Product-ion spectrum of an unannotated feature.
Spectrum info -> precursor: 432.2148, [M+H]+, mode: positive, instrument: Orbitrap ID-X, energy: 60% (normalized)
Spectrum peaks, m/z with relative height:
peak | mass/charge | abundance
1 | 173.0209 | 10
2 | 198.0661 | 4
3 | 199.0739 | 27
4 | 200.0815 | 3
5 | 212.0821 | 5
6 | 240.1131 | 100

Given [M+H]+, one obtains M = 432.2148 - 1.0073 = 431.2075 Da.
Even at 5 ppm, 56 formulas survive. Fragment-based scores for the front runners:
C17H31Cl2N9 -1.0 ppm, 100%
C23H25N7O2 +1.3 ppm, 100%
C20H26FN7O3 -1.4 ppm, 100%
C22H29F4NO3 -1.9 ppm, 100%
Candidates C23H25N7O2 and C17H31Cl2N9 explain the spectrum equally; C23H25N7O2 is correct (+1.3 ppm, RDBE 15).
Product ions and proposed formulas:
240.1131 C14H14N3O+, loss of C9H12N4O
212.0821 C12H10N3O+, loss of C11H16N4O
200.0815 C11H10N3O+, loss of C12H16N4O
198.0661 C11H8N3O+, loss of C12H18N4O
Likely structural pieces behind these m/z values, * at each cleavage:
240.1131 *C(CC)n1c2ccccc2c2cnn(C)c(=O)c21
212.0821 *C(*)n1c2ccccc2c2cnn(C)c(=O)c21
200.0815 *n1c2ccccc2c2cnn(C)c(=O)c21
198.0661 *n1c2ccccc2c2cnn(C)c(=O)c21
So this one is 3-METHYL-5-{1-OXO-1-[4-(PYRIMIDIN-2-YL)PIPERAZIN-1-YL]BUTAN-2-YL}-3H,4H,5H-PYRIDAZINO[4,5-B]INDOL-4-ONE, C23H25N7O2, with SMILES N1(c2ncccn2)CCN(C(=O)C(CC)n2c3ccccc3c3cnn(C)c(=O)c32)CC1.
